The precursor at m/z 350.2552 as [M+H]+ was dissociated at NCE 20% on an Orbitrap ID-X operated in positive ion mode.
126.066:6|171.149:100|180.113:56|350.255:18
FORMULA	C18H31N5O2
FRAGMENTS	180.113 C9H14N3O+; 171.149 C9H19N2O+; 126.066 C5H8N3O+
SMILES	CCC(C)n1nc(NC(=O)N2CCCN(C(=O)C(C)C)CC2)cc1C
